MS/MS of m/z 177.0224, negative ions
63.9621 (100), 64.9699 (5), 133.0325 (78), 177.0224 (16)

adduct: [M-H]-
formula: C6H10O4S
fragments: 133.0325 C5H9O2S-; 64.9699 HO2S-; 63.9621 O2S-
smiles: O=S1(=O)CCCC(C(=O)O)C1
instrument: Orbitrap ID-X, MSn scans merged into one pseudo-MS2
collision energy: merged NCE 20/30/40/60
